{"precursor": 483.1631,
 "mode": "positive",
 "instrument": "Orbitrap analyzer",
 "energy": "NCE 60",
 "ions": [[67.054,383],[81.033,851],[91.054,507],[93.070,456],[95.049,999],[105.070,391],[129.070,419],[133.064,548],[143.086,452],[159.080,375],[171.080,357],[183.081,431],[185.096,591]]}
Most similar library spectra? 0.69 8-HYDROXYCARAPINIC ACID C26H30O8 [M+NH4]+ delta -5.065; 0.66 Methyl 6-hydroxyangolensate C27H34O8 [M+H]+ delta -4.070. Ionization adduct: [M+Na]+. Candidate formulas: C16H30ClFN4O8 (+0.6 ppm), C24H28O9 (+1.2 ppm), C18H35ClFN2O4PS (+2.4 ppm), C18H21F5N8O (-4.3 ppm), C14H27ClF2N8O5 (-4.8 ppm); 131 CHNOPSFCl formulas within 5 ppm. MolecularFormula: C24H28O9. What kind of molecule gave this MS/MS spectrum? Lipids and lipid-like molecules > Prenol lipids > Terpene lactones. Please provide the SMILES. CC(=O)OCC12C(=O)CC(C)C3(CC(c4ccoc4)OC3=O)C1CCC(OC(C)=O)C21CO1. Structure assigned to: Teucryeminone.
